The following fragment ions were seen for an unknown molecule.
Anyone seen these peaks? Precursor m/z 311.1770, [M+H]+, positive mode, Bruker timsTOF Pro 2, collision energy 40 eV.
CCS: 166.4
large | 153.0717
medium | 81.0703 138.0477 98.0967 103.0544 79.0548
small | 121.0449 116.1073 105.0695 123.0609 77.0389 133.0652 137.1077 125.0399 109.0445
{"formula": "C16H23FN2O3", "smiles": "c1cc(CCNC(=O)NCC2CCC(O)C2)cc(OC)c1F"}
